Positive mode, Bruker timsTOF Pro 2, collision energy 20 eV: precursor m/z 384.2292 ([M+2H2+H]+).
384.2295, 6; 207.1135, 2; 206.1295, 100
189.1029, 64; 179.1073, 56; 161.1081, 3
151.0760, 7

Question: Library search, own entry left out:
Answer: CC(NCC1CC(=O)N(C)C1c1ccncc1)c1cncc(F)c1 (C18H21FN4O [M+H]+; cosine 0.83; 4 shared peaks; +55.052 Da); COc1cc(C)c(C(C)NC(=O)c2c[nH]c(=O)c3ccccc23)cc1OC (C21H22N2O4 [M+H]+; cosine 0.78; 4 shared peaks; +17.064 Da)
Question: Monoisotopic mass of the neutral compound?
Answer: 379.1896
Question: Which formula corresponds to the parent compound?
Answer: C22H25N3O3
Question: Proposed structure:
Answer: c1cccc2c1C(NC(=O)NCc1cccc(NC(=O)C3CCC3)c1)C(O)C2
Question: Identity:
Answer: N-[3-({[(2-hydroxy-2,3-dihydro-1H-inden-1-yl)carbamoyl]amino}methyl)phenyl]cyclobutanecarboxamide
